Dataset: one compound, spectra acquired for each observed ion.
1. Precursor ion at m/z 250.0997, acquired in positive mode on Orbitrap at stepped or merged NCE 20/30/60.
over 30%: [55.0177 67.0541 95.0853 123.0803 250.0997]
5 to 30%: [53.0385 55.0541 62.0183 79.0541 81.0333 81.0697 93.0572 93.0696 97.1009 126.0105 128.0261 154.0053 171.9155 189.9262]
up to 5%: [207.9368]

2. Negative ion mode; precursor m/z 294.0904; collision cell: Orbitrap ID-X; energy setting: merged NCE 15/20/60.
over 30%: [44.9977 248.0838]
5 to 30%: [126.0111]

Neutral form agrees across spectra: 249.0924 from 250.0997 as [M+H]+; 249.0922 from 294.0904 as [M+HCOO]-.
Formula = C14H16ClNO
Fragments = from the [M+HCOO]- precursor, 248.0838 C14H15ClNO-; 126.0111 C6H5ClN-
Smiles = O=C(Nc1cccc(Cl)c1)C1C2CCCCC21
